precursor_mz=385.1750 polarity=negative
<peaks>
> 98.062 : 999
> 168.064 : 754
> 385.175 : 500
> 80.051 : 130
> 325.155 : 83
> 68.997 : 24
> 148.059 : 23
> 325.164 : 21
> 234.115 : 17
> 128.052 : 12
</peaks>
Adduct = [M-H]-
Formula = C19H25F3N2O3
Fragments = 325.155 C19H21N2O3-; 168.064 C6H9F3NO-; 98.062 C5H8NO-
Smiles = CC1C(C(F)(F)F)OCCN1C(=O)NCC1(c2ccccc2)CCOCC1
Name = 3-methyl-N-[(4-phenyloxan-4-yl)methyl]-2-(trifluoromethyl)morpholine-4-carboxamide
Instrument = Bruker timsTOF Pro 2
Collision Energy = 20 eV
Ccs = 187.2
